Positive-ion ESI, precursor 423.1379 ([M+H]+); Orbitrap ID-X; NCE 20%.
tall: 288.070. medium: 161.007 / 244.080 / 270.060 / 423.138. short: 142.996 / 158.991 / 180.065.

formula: C20H23FN2O5S
fragments: 270.060 C12H13FNO3S+; 244.080 C11H15FNO2S+; 161.007 C6H6FO2S+
smiles: COc1cccc(NC(=O)N2CCC(S(=O)(=O)c3ccc(F)cc3)CC2)c1OC
